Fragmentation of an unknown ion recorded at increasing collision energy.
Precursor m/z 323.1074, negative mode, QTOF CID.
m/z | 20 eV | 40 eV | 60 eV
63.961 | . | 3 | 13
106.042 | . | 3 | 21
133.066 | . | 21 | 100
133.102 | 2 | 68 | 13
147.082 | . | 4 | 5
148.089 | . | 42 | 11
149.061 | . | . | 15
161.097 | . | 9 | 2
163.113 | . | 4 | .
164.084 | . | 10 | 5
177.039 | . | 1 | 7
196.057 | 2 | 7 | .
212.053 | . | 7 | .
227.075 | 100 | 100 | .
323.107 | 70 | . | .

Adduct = [M-H]-
Fragments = 227.075 C11H15O3S-; 148.089 C10H12O-; 133.102 C10H13-; 63.961 O2S-
Formula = C15H20N2O4S
Smiles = CC(C)c1cc(OC)c(C)cc1S(=O)(=O)Nc1nocc1C
